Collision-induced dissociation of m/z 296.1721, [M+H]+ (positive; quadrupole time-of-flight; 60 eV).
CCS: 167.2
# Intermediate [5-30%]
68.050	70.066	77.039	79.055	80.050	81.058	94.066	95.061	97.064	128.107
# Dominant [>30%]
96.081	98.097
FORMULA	C13H21N5O3
RDBE	6
GROUPS	amide; lactam; methoxy
SMILES	C1(OC)CCCCN(CC(=O)NCc2cnnn2C)C1=O
